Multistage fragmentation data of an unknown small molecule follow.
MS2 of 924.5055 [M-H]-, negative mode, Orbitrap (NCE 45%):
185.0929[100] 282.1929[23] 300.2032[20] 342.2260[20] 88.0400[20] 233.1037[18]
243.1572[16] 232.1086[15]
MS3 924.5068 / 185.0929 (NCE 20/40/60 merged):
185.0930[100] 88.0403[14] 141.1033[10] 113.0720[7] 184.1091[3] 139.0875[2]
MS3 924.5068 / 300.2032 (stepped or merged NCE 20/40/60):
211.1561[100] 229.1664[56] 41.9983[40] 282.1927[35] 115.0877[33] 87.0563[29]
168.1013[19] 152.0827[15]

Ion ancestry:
C43H66N13O10-, minus C35H53N11O7 gives C8H13N2O3-
Question: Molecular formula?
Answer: C43H67N13O10
Question: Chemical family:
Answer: Organic Polymers > Polypeptides
Question: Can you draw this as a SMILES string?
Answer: N(C(=O)C(NC(=O)C(CCCN=C(N)N)NC(=O)CNC)C(C)C)C(Cc1ccc(O)cc1)C(=O)NC(C(=O)NC(Cc1cnc[nH]1)C(=O)N1CCCC1C(=O)NC(C)C(=O)O)C(C)CC
